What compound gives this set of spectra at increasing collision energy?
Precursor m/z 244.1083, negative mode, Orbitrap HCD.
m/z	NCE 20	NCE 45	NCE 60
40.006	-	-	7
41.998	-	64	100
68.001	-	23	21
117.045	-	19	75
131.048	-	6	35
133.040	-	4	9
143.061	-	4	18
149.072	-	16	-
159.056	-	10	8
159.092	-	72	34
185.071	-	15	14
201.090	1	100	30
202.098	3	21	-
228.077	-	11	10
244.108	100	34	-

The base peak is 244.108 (C13H14N3O2-) when the collision energy is low and 41.998 (CNO-) when it is high.
Question: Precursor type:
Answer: [M-H]-
Question: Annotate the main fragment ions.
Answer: 228.077 C12H10N3O2-; 202.098 C11H12N3O-; 201.090 C11H11N3O-; 185.071 C11H9N2O-; 159.092 C10H11N2-; 159.056 C9H7N2O-; 143.061 C9H7N2-; 131.048 C7H5N3-
Question: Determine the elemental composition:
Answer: C13H15N3O2
Question: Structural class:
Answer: Benzenoids > Benzene and substituted derivatives > Anilides
Question: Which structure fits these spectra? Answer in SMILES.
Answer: c1(C2=NNC(=O)CC2C)ccc(NC(C)=O)cc1
